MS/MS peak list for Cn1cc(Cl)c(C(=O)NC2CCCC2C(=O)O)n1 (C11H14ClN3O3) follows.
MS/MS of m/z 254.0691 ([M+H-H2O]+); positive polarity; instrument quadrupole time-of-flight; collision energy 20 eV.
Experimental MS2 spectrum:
67.0545; 3% C5H7+ | 95.0493; 100% C6H7O+ | 143.0008; 12% C5H4ClN2O+ | 160.0281; 18% C5H7ClN3O+ | 254.0690; 8% C11H13ClN3O2+
